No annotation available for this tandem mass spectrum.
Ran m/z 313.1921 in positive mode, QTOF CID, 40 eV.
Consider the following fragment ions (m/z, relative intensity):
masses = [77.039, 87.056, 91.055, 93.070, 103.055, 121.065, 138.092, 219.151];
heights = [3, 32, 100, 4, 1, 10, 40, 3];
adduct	[M+H]+
neutral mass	312.1838
fragments	138.092 C8H12NO+; 121.065 C8H9O+; 93.070 C7H9+; 91.055 C7H7+; 87.056 C3H7N2O+; 77.039 C6H5+
diagnostic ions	91.055 = benzyl/tropylium, 77.039 = phenyl
formula	C19H24N2O2
groups	urea; benzene ring
smiles	CC(CCc1ccccc1)NC(=O)NCCOc1ccccc1
